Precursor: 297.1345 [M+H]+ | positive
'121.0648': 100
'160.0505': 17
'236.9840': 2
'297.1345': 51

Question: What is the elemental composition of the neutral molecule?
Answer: C16H16N4O2
Question: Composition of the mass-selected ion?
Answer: C16H17N4O2+
Question: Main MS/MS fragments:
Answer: 160.0505 C8H6N3O+, 121.0648 C8H9O+
Question: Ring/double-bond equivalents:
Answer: 11
Question: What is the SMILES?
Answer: O=C(NCc1ccc(OC)cc1)c1ccc2c(c1)nnn2C
Question: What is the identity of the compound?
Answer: N-[(4-METHOXYPHENYL)METHYL]-1-METHYL-1H-1,2,3-BENZOTRIAZOLE-5-CARBOXAMIDE
Question: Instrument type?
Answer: Orbitrap ID-X
Question: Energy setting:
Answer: NCE 20
